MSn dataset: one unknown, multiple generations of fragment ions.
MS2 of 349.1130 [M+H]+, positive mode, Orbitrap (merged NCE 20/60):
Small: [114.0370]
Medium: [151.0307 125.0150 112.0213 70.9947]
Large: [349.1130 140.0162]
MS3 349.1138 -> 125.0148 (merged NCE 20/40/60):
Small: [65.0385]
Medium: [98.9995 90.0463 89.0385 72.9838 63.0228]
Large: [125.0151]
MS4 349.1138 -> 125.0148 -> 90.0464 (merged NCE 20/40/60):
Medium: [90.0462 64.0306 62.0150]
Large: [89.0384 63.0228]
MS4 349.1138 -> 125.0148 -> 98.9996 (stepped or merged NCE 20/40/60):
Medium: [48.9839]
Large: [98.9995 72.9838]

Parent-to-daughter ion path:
C18H22ClN2OS+ -(C11H16N2OS)-> C7H6Cl+ -(Cl)-> C7H6+
C18H22ClN2OS+ -(C11H16N2OS)-> C7H6Cl+ -(C2H2)-> C5H4Cl+
Which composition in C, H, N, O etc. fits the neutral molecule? C18H21ClN2OS. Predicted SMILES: Cc1nc(C)c(C(=O)N2CCCCC(c3ccc(Cl)cc3)C2)s1.
